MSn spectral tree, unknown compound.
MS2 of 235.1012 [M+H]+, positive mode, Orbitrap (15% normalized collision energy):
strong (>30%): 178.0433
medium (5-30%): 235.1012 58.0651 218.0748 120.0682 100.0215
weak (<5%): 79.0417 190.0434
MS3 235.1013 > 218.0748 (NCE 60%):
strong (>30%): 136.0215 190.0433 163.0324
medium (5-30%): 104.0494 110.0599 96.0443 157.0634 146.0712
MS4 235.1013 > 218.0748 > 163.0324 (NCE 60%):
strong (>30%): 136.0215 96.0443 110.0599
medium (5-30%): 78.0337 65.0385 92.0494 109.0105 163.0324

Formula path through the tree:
C11H15N4S+ -(H3N)-> C11H12N3S+ -(C3H5N)-> C8H7N2S+
Top-ranked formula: C11H14N4S. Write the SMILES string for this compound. CC(=NNC(=S)N1CCC1)c1ccccn1.
